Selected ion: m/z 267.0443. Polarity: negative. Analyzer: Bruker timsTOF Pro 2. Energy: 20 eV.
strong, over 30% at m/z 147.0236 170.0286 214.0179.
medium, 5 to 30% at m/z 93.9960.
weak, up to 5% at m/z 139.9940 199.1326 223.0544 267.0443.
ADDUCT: [M-H]-
NEUTRAL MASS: 268.0518
PRECURSOR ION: C11H11N2O4S-
FRAGMENTS: 223.0544 C10H11N2O2S-; 214.0179 C8H8NO4S-; 170.0286 C7H8NO2S-; 147.0236 C4H7N2O2S-; 93.9960 CH4NO2S-
NEUTRAL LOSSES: CO2 (carbon dioxide) to 223.0544
FORMULA: C11H12N2O4S
RDBE: 7
GROUPS: carboxylic acid, nitrile, sulfonamide, benzene ring
SMILES: CN(CCC#N)S(=O)(=O)c1cccc(C(=O)O)c1
